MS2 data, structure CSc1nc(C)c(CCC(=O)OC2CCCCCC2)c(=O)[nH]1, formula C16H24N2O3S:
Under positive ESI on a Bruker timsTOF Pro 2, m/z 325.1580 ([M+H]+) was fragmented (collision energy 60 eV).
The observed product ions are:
**major** 96.0446	110.0605	169.0436 [C7H9N2OS+]	183.0597 [C8H11N2OS+]
**moderate** 68.0494	69.0337 [C4H5O+]	74.0060	82.0651	93.0445 [C5H5N2+]	121.0398 [C6H5N2O+]	127.0216	135.0551 [C7H7N2O+]
**minor** 80.0490	94.0296 [C5H4NO+]	99.0262
CCS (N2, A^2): 184.8
